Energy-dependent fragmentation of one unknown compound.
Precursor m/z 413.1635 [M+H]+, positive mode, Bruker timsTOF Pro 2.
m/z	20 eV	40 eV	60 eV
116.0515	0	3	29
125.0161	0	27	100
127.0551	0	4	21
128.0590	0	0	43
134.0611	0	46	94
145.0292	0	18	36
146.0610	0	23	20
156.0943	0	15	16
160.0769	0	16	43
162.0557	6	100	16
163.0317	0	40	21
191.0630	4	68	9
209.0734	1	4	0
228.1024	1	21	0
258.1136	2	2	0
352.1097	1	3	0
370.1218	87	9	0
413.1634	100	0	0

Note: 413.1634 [C23H26ClN2O3+] is the top peak at low CE, replaced by 125.0161 [C7H6Cl+] once the energy is high.
1. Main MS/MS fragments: 370.1218 C21H21ClNO3+, 228.1024 C14H14NO2+, 191.0630 C12H12Cl+, 163.0317 C10H8Cl+, 162.0557 C9H8NO2+, 160.0769 C10H10NO+, 156.0943 C12H12+, 146.0610 C9H8NO+
2. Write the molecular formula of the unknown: C23H25ClN2O3
3. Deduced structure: CN1CC(C(=O)NCC2(c3ccc(Cl)cc3)CCOCC2)c2ccccc2C1=O
